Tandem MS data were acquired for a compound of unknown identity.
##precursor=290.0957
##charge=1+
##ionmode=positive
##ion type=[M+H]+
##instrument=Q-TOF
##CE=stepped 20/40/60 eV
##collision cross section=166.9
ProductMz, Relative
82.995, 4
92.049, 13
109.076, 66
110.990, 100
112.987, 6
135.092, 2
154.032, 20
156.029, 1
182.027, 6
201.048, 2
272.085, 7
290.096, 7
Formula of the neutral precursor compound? C14H15N3O2S
Substructure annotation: amide, pyridine, thiophene
Any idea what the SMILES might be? c1(NC(=O)C(C)NC(=O)c2cccs2)cc(C)ccn1
